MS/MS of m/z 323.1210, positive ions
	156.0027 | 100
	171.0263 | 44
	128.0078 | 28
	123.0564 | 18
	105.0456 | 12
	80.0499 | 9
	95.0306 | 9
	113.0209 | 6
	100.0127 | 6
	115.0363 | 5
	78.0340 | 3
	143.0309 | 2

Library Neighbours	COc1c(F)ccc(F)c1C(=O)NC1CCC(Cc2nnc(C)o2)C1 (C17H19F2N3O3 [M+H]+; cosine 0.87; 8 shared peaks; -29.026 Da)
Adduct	[M+H]+
Candidate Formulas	C11H19F5N2OS (-0.3 ppm), C10H22Cl2F2N4O (-0.5 ppm), C16H16F2N2O3 (+2.6 ppm), C21H19ClO (+4.0 ppm), C14H24FO3PS (-9.5 ppm); 60 CHNOPSFCl formulas within 10 ppm
Formula	C16H16F2N2O3
Fragments	171.0263 C8H5F2O2+, 156.0027 C7H2F2O2+, 128.0078 C6H2F2O+
Groups	amide; methoxy; benzene ring; pyridine; aryl fluoride
Smiles	CCOc1cc(CNC(=O)c2c(F)ccc(F)c2OC)ccn1
Instrument	Bruker timsTOF Pro 2
Collision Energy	60 eV
Ccs	172.4
